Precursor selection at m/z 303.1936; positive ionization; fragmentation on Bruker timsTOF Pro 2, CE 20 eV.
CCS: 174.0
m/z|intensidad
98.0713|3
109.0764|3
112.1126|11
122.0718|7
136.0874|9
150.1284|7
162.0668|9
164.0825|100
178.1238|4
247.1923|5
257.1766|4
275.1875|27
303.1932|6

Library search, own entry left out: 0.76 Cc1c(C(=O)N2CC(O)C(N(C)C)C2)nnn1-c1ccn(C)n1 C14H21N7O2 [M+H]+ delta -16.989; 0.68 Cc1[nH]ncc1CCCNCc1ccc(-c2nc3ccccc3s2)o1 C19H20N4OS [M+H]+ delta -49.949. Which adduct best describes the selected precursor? [M+H]+. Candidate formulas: C17H25F3O (+1.9 ppm), C15H22N6O (+2.7 ppm), C13H27N4O2P (-2.8 ppm), C17H28F2S (-5.5 ppm); 17 CHNOPSFCl formulas within 10 ppm. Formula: C15H22N6O. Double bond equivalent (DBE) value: 8. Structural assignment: O=C(c1nnn(-c2ccn(C)n2)c1C)N1CC(C)(C)CC1C.
